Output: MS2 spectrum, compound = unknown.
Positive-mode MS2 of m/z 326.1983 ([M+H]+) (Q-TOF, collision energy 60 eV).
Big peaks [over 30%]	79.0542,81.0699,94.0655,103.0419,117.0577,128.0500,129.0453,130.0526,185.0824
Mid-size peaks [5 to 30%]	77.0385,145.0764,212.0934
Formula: C18H23N5O
Groups: methoxy; aniline nitrogen; benzene ring
Smiles: c1(N(C)C2CCC(OC)CC2)nn2c(C)nnc2c2ccccc12
